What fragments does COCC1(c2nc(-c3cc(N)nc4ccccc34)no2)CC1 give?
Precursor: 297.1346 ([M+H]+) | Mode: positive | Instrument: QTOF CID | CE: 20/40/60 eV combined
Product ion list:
Abundant: 186.0670, 297.1349 | Less abundant: 114.0346, 141.0457, 153.0454, 169.0404, 170.0721, 267.1238 | Low abundance: 144.0685, 152.0378, 252.1009, 265.1085
Ion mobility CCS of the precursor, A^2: 174.8
